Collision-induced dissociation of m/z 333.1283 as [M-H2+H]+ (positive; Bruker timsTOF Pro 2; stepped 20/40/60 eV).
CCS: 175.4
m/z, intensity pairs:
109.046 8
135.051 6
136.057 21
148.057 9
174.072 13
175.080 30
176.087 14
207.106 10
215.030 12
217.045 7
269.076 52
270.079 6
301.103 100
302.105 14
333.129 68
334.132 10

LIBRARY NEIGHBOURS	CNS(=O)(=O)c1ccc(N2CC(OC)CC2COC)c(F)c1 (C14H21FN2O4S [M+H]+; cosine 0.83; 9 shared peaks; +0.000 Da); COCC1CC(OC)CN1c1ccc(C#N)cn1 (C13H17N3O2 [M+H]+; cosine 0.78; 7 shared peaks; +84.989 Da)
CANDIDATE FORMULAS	C15H27O4PS (-0.3 ppm), C17H22N2O3S (+4.7 ppm), C14H24ClFN4S (-8.2 ppm); 61 CHNOPSFCl formulas within 10 ppm
FORMULA	C17H22N2O3S
SMILES	Cc1cc(C)c2nc(NC(=O)CCOC3CCOCC3)sc2c1
NAME	N-(4,6-dimethyl-1,3-benzothiazol-2-yl)-3-(oxan-4-yloxy)propanamide
